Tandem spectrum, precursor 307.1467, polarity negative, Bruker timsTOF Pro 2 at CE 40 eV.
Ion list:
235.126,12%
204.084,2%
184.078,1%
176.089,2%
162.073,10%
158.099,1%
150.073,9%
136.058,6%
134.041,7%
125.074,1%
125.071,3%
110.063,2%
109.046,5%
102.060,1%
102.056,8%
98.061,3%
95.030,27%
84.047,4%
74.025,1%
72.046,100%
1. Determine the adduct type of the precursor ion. [M-H]-
2. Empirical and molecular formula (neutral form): C16H21FN2O3
3. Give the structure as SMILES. CN(CCC(=O)O)C(=O)C1CCCN1Cc1ccc(F)cc1
